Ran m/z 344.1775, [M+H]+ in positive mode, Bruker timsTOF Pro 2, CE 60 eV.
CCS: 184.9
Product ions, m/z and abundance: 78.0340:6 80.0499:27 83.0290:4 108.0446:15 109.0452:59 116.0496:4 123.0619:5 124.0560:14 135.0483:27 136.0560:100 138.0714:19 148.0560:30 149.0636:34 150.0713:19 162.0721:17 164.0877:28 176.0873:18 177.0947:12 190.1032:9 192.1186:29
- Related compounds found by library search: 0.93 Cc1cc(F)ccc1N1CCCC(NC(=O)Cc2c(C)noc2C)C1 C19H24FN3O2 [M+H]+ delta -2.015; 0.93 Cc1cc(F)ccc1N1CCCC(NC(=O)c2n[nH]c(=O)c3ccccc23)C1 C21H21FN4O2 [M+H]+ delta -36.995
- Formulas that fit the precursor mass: C12H22FN9S (-0.2 ppm), C21H26ClNO (-0.2 ppm), C20H26NO2P (+0.3 ppm), C19H22FN3O2 (+1.8 ppm); 44 CHNOPSFCl formulas within 10 ppm
- Empirical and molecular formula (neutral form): C19H22FN3O2
- What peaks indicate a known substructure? 109.0452 = fluorobenzyl
- Rings/DBs: 10
- Anyone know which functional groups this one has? amide; aniline nitrogen; benzene ring; pyridine; piperidine; aryl fluoride
- Report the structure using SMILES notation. Cc1cc(F)ccc1N1CCCC(NC(=O)c2ccn(C)c(=O)c2)C1
